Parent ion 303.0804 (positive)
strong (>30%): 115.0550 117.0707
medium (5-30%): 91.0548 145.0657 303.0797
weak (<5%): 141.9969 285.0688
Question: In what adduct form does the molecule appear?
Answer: [M+H]+
Question: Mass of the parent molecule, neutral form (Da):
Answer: 302.0725
Question: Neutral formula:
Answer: C15H14N2O3S
Question: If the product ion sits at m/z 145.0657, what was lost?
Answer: C5H6N2O2S
Question: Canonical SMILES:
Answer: O=C(O)c1csc(CNC(=O)C2(c3ccccc3)CC2)n1
Question: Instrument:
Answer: Bruker timsTOF Pro 2
Question: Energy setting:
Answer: stepped 20/40/60 eV
Question: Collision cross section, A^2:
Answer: 170.7
